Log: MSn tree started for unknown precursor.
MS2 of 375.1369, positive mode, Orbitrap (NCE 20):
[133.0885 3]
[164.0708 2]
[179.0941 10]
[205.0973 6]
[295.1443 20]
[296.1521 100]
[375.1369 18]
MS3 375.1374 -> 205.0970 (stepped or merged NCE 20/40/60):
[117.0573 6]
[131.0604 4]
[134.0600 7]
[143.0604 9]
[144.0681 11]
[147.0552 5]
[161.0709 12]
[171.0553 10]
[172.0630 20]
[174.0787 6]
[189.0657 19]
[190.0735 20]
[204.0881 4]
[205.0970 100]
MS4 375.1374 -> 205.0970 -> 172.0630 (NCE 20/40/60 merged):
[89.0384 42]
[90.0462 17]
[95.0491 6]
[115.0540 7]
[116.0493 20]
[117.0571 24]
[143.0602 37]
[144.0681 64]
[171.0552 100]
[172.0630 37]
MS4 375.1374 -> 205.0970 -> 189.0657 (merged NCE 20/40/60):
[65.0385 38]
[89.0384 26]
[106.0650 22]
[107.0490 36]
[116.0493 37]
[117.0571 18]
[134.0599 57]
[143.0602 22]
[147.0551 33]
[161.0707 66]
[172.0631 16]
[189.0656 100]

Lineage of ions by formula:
C19H23N2O4S+ -(C8H10O2S)-> C11H13N2O2+ -(CH5O)-> C10H8N2O+
C19H23N2O4S+ -(C8H10O2S)-> C11H13N2O2+ -(CH4)-> C10H9N2O2+
Adduct: [M+H]+. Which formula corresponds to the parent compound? C19H22N2O4S. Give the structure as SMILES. COc1ccc(C2=NN(S(C)(=O)=O)C(c3cccc(C)c3)C2)cc1OC.
